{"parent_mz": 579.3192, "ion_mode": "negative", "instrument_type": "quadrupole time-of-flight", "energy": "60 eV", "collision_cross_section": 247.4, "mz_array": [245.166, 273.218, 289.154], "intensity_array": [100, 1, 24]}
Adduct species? [2M-H]-
Formula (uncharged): C16H22N2O3
Fragmentation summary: 289.154 C16H21N2O3-; 245.166 C15H21N2O-
Structural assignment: C1CCC(C(CN)NC(=O)c2ccc(C(=O)O)cc2)CC1
